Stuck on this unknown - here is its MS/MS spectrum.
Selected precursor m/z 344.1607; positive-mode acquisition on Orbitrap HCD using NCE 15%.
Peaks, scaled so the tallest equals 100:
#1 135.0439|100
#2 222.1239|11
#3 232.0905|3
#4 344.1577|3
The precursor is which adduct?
[M+H]+
So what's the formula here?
C18H21N3O4
Tentative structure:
CC(C)(C)c1noc(C2CC(=O)N(Cc3ccc4c(c3)OCO4)C2)n1
